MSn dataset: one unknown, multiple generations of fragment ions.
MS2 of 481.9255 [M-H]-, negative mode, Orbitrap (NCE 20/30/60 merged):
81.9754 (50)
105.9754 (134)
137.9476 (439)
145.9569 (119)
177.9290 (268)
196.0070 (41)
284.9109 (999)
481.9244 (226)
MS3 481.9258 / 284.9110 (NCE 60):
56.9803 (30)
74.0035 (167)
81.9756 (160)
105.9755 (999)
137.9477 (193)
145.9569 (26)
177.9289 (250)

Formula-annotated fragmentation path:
C18H10Cl2N3O3S3-, minus C8H7NO3S gives C10H3Cl2N2S2-
formula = C18H11Cl2N3O3S3
smiles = CS(=O)(=O)c1ccc(NC(=O)c2cc(C#N)c(Sc3c(Cl)cncc3Cl)s2)cc1
